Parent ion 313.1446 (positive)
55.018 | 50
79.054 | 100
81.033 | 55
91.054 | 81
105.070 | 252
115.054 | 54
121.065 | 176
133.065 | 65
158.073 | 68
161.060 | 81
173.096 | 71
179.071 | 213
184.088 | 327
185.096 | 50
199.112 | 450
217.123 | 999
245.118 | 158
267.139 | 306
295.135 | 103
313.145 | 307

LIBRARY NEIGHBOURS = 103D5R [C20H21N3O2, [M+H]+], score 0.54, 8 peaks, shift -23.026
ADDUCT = [M+H-H2O]+
CANDIDATE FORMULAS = C19H22O5 (+3.5 ppm), C10H27N4O4PS (-3.6 ppm), C8H21F2N8O2P (-4.3 ppm); 27 CHNOPSFCl formulas within 5 ppm
FORMULA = C19H22O5
FRAGMENTS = 267.139 C18H19O2+; 217.123 C14H17O2+; 199.112 C14H15O+; 184.088 C13H12O+; 105.070 C8H9+
NP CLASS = Terpenoids / Diterpenoids
SMILES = CC1=CC(=O)CC2C1(O)CCC(C)C21CC(c2ccoc2)OC1=O
NAME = 5'-(furan-3-yl)-4a-hydroxy-4,7-dimethylspiro[5,6,7,8a-tetrahydro-1H-naphthalene-8,3'-oxolane]-2,2'-dione
REPORTED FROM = Croton schiedeanus
INSTRUMENT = Orbitrap ID-X
COLLISION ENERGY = NCE 15/20/60 merged
